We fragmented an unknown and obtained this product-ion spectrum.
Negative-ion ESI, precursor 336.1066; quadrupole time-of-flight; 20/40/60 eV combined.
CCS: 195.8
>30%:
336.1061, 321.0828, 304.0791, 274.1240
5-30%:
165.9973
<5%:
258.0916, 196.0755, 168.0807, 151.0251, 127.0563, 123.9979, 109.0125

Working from [M-H]-: M = 336.1066 + 1.0073 = 337.1139 Da.
Within 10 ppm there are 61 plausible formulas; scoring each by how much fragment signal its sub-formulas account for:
C20H19NO2S +0.7 ppm, 100%
C10H17F2N7O2S +1.9 ppm, 100%
C17H20FNO3S -2.7 ppm, 100%
On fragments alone C20H19NO2S and C10H17F2N7O2S are a draw. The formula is C20H19NO2S (+0.7 ppm, RDBE 12).
Going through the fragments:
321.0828 C19H15NO2S-, loss of a methyl radical (CH3)
304.0791 C19H14NOS-, loss of CH4O
274.1240 C19H16NO-, loss of CH2OS
258.0916 C18H12NO-, loss of C2H6OS
168.0807 C12H10N-, loss of C8H8O2S
165.9973 C7H4NO2S-, loss of C13H14
123.9979 C6H4OS-, loss of C14H14NO
Here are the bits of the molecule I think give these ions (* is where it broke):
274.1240 *c1ccccc1C(=O)NC(C)c1ccc2ccccc2c1
258.0916 *c1ccccc1C(=O)NC(*)c1ccc2ccccc2c1
168.0807 *NC(C)c1ccc2ccccc2c1
165.9973 *NC(=O)c1ccccc1S(*)=O
Compound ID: 2-methanesulfinyl-N-[1-(naphthalen-2-yl)ethyl]benzamide; molecular formula C20H19NO2S; SMILES c1cccc(S(C)=O)c1C(=O)NC(C)c1ccc2ccccc2c1
Stereochemistry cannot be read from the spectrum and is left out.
